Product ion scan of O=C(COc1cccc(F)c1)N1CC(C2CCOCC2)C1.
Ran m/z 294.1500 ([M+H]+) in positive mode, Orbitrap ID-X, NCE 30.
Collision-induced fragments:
42.0337; 100 (C2H4N+) | 43.0177; 16 (C2H3O+) | 55.0540; 27 (C4H7+) | 67.0539; 20 (C5H7+) | 79.0539; 51 (C6H7+) | 81.0695; 52 (C6H9+) | 83.0488; 19 (C5H7O+) | 95.0851; 45 (C7H11+) | 98.0597; 17 (C5H8NO+) | 100.0754; 16 (C5H10NO+) | 107.0852; 60 (C8H11+) | 124.1116; 16 (C8H14N+) | 125.0393; 94 (C7H6FO+) | 125.0957; 27 (C8H13O+) | 140.1065; 19 (C8H14NO+) | 142.1223; 24 (C8H16NO+) | 154.1223; 25 (C9H16NO+) | 170.0611; 16 (C8H9FNO2+) | 182.0609; 31 (C9H9FNO2+) | 294.1500; 44 (C16H21FNO3+)
